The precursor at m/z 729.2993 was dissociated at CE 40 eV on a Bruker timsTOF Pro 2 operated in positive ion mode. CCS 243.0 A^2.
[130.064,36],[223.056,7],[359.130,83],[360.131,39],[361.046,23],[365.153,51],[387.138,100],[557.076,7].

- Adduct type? [2M+H]+
- What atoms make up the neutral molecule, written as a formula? C19H17FN6O
- Candidate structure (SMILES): Cc1ccc(Cc2nnn(Cc3nc(Cc4cccc(F)c4)no3)n2)cc1
